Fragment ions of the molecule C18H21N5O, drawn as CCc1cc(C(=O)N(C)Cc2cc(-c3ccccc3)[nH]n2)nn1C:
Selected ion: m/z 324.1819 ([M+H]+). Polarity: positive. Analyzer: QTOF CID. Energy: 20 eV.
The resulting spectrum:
324.183 12 C18H22N5O+
293.141 12 C17H17N4O+
168.114 100 C8H14N3O+
157.077 31 C10H9N2+
137.072 17 C7H9N2O+
CCS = 184.3
